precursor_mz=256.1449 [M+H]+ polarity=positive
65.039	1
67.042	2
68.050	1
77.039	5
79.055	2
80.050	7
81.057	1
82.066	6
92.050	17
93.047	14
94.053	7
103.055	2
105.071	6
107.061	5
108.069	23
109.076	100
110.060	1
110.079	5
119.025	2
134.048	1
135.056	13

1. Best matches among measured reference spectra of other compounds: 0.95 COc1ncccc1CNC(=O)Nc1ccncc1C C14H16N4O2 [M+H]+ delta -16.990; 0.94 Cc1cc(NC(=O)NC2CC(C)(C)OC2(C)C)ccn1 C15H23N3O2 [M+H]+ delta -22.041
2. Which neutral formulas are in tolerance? C15H17N3O (+1.8 ppm), C9H19F2N3O3 (-7.2 ppm), C11H23ClFNO2 (-9.8 ppm); 11 CHNOPSFCl formulas within 10 ppm
3. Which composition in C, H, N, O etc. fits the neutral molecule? C15H17N3O
4. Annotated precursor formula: C15H18N3O+
5. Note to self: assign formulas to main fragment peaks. 109.076 C6H9N2+, 108.069 C6H8N2+, 92.050 C6H6N+
6. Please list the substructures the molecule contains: urea, benzene ring, pyridine
7. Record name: 3-[(2-methylphenyl)methyl]-1-(3-methylpyridin-4-yl)urea
8. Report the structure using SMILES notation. Cc1ccccc1CNC(=O)Nc1ccncc1C
9. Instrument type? Bruker timsTOF Pro 2
10. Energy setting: 60 eV
11. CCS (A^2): 163.3
